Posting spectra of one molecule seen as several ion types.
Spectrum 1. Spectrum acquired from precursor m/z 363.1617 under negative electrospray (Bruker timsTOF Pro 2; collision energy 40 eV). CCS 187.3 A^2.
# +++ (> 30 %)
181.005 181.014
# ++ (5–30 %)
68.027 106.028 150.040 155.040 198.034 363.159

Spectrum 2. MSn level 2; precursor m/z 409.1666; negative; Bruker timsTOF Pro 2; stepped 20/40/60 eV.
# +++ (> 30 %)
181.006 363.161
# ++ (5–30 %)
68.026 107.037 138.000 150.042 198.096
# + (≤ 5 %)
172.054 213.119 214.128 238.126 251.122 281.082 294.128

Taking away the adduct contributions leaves 364.1690 from 363.1617 as [M-H]-, 364.1684 from 409.1666 as [M+HCOO]-.
1. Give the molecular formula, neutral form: C16H24N6O2S
2. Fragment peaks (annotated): from the [M-H]- precursor, 198.034 C7H8N3O2S-; 150.040 C8H8NS-; 68.027 C2H2N3-
3. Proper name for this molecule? N-cyclohexyl-3-methyl-2-({5-[(1H-1,2,4-triazol-1-yl)methyl]-1,3,4-oxadiazol-2-yl}sulfanyl)butanamide
4. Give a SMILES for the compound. CC(C)C(Sc1nnc(Cn2cncn2)o1)C(=O)NC1CCCCC1
